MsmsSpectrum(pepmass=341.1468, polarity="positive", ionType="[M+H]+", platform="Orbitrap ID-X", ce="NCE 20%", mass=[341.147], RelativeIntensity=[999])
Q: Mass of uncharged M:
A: 340.1399
Q: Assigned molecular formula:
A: C17H19F3N2O2
